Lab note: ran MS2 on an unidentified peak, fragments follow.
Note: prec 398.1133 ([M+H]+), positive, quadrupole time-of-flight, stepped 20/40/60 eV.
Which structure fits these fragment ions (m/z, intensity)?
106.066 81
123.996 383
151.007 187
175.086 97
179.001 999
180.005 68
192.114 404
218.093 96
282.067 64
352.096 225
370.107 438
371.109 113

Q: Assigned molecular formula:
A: C18H16ClN7O2
Q: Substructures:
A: amide; urea; benzene ring; aryl chloride
Q: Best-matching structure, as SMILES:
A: Cc1c(NC(=O)c2ccc(-n3cnnn3)cc2Cl)cccc1N1CCNC1=O
